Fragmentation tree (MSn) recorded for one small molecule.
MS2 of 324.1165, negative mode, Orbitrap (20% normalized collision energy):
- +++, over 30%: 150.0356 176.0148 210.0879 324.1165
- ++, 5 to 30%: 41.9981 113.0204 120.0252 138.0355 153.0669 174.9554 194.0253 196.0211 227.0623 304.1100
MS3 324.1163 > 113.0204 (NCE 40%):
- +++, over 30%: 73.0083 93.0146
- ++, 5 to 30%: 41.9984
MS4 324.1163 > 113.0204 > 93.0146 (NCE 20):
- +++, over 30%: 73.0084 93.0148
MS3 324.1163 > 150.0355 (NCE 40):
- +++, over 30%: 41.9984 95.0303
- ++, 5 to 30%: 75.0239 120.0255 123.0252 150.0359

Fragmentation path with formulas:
C15H16F2N3O3- -(C9H13N3O3)-> C6H3F2- -(FH)-> C6H2F-
ADDUCT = [M-H]-
FORMULA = C15H17F2N3O3
SMILES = CC1CN(C(=O)CNC(=O)c2ccc(F)cc2F)CC(=O)N1C
